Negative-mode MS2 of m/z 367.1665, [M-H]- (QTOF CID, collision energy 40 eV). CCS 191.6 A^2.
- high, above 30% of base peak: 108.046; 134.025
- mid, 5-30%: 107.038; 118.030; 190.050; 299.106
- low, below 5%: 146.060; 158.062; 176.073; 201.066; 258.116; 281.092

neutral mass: 368.1736
precursor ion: C21H23N2O4-
fragments: 299.106 C16H15N2O4-; 134.025 C7H4NO2-; 118.030 C7H4NO-; 108.046 C6H6NO-; 107.038 C6H5NO-
formula: C21H24N2O4
rdbe: 11
groups: amide; lactam; benzene ring; furan
smiles: O=C(Nc1ccccc1OC1CCCC1)C1CC(=O)N(Cc2ccco2)C1
name: N-[2-(cyclopentyloxy)phenyl]-1-[(furan-2-yl)methyl]-5-oxopyrrolidine-3-carboxamide
